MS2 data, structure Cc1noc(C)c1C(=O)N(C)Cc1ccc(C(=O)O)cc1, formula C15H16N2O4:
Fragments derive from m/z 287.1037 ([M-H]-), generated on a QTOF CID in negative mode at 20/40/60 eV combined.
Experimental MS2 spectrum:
243.114:100[C14H15N2O2-] 153.067:98[C7H9N2O2-] 287.103:81[C15H15N2O4-] 96.045:52[C5H6NO-] 228.090:44[C13H12N2O2-] 186.093:20 210.080:8[C13H10N2O-] 213.080:8[C13H11NO2-]
Ion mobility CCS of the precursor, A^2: 177.8
